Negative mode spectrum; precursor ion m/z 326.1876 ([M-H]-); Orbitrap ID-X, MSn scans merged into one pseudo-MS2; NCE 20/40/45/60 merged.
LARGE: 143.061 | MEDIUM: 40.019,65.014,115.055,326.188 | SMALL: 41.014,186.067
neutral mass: 327.1947
precursor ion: C19H24N3O2-
fragments: 143.061 C9H7N2-; 65.014 C3HN2-; 40.019 C2H2N-
formula: C19H25N3O2
rdbe: 9
groups: amide; benzene ring; pyrazole
smiles: CC(C)CC1CC(NC(=O)c2cn[nH]c2-c2ccccc2)CCO1
